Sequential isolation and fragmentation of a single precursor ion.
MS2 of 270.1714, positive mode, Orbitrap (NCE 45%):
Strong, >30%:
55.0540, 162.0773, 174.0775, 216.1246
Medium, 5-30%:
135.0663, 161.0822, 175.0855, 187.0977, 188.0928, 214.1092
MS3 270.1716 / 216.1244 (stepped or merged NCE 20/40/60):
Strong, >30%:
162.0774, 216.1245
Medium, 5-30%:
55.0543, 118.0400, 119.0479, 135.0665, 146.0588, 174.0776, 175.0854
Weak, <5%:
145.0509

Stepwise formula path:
C15H20N5+, minus C4H6 gives C11H14N5+
ADDUCT	[M+H]+
FORMULA	C15H19N5
SMILES	Nc1ccc2c(N(CC3CC3)CC3CC3)ncnc2n1
